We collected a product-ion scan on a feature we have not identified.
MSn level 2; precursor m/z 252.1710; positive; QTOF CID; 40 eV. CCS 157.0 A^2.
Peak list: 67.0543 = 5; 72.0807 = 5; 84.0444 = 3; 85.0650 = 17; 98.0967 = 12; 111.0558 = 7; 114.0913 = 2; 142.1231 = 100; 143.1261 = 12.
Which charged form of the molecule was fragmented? [M+H]+
Which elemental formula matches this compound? C13H21N3O2
Structure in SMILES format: C1CCC(CN(C)C(C)c2nc(C)cc(O)n2)O1
